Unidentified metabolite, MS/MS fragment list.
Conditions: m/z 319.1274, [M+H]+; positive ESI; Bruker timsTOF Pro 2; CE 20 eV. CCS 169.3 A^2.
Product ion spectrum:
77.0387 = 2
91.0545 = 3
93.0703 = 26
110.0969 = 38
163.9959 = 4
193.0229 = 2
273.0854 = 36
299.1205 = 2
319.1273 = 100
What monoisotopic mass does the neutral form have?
318.1191
The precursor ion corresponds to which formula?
C14H18F3N2O3+
Which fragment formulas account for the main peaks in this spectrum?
273.0854 C12H12F3N2O2+, 110.0969 C7H12N+, 93.0703 C7H9+
State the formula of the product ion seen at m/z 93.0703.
C7H9+
What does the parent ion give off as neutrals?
C2H6O (ethanol) to 273.0854
Formula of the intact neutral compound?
C14H17F3N2O3
Unsaturation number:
6
Functional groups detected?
amide, pyrrolidine, trifluoromethyl
SMILES:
FC(F)(F)c1nocc1C(=O)N1CCC2(CC(OCC)C2)C1
Compound:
2-ethoxy-6-[3-(trifluoromethyl)-1,2-oxazole-4-carbonyl]-6-azaspiro[3.4]octane
